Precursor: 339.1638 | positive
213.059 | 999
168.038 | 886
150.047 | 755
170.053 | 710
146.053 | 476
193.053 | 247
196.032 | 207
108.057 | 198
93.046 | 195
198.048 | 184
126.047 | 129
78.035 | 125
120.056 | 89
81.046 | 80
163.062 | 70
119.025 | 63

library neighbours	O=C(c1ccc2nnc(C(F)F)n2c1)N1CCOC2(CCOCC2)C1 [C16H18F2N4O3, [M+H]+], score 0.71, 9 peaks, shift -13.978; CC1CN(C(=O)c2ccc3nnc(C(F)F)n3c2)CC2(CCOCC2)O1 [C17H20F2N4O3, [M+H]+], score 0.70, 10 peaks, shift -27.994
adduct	[M+H]+
neutral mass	338.1554
formula	C16H20F2N4O2
precursor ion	C16H21F2N4O2+
smiles	CC(C)N(C(=O)c1ccc2nnc(C(F)F)n2c1)C1CCOCC1
name	3-(difluoromethyl)-N-(oxan-4-yl)-N-(propan-2-yl)-[1,2,4]triazolo[4,3-a]pyridine-6-carboxamide
instrument	Bruker timsTOF Pro 2
collision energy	60 eV
